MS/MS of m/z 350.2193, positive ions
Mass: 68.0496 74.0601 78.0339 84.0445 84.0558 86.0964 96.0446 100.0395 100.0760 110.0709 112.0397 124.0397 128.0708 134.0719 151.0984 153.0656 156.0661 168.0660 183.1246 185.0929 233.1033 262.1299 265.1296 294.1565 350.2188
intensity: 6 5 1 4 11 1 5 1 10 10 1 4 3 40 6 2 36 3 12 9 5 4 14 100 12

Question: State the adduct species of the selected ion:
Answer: [M+H]+
Question: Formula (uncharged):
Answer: C17H27N5O3
Question: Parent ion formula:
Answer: C17H28N5O3+
Question: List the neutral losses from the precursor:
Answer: C4H8 (butene) to 294.1565
Question: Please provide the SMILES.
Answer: COC1CC(c2nc(C)n[nH]2)N(C(=O)C2CC(=O)N(C(C)(C)C)C2)C1
Question: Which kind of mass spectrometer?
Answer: Bruker timsTOF Pro 2
Question: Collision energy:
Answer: 20/40/60 eV combined
Question: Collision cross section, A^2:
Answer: 180.8
